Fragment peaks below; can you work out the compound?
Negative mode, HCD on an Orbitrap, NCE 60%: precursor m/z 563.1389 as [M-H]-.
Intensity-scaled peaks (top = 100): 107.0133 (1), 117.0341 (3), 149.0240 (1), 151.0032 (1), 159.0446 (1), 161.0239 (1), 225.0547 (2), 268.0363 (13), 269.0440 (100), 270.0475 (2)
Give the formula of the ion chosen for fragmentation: C26H27O14-
m/z 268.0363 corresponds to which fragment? C15H8O5-
Assigned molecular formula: C26H28O14
Q: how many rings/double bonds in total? 13
Compound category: Flavonoids / Flavonoid glycosides
Substructure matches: phenol; alcohol; glycoside; benzene ring
Identify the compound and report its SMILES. O=c1cc(-c2ccc(O)cc2)oc2cc(OC3OC(CO)C(O)C(O)C3OC3OCC(O)(CO)C3O)cc(O)c12
What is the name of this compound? apiin
